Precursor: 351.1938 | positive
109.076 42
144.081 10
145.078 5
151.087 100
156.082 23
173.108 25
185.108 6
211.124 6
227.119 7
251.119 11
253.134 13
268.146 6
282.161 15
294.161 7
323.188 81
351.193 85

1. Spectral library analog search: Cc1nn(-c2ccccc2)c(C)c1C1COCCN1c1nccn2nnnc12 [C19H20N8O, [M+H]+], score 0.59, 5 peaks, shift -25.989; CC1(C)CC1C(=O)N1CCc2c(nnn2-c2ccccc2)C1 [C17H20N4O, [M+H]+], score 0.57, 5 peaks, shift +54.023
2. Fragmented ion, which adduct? [M+H]+
3. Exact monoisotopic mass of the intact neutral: 350.1855
4. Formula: C19H22N6O
5. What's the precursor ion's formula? C19H23N6O+
6. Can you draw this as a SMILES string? Cc1nn(C)cc1CCC(=O)N1CC(n2cc(-c3ccccc3)nn2)C1
7. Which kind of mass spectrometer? Bruker timsTOF Pro 2
8. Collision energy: 20 eV
9. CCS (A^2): 179.6
